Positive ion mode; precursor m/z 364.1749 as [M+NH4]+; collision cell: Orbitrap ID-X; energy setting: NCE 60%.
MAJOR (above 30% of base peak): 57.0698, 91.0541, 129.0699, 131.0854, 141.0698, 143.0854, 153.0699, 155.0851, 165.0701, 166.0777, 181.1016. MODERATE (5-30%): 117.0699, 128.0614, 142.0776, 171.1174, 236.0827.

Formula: C19H22O6
Groups: ester, lactone, alcohol
Smiles: C=C(CO)C(=O)OC1CC(=C)C2CC(O)C(=C)C2C2OC(=O)C(=C)C12
Name: Cynaropicrin
